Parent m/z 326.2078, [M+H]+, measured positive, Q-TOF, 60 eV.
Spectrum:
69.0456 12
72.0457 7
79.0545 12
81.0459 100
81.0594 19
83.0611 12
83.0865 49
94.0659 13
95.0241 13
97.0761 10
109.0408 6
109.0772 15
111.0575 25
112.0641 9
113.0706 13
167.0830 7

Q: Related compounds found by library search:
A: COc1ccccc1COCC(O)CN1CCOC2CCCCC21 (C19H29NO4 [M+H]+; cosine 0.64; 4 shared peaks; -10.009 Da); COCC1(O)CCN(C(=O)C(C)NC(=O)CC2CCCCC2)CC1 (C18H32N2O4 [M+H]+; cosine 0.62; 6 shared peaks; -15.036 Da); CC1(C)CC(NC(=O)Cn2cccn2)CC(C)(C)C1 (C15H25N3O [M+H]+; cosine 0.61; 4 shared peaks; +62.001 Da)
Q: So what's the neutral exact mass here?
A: 325.2002
Q: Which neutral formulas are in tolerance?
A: C16H27N3O4 (+1.1 ppm), C13H28FN3O5 (-2.4 ppm), C19H26F3N (-3.7 ppm), C14H32FN3S2 (-5.1 ppm); 22 CHNOPSFCl formulas within 10 ppm
Q: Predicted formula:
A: C16H27N3O4
Q: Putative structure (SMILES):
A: CCc1noc(COC2CN(C(=O)CC(O)CC(C)(C)C)C2)n1
Q: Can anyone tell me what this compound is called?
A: 1-{3-[(3-ethyl-1,2,4-oxadiazol-5-yl)methoxy]azetidin-1-yl}-3-hydroxy-5,5-dimethylhexan-1-one
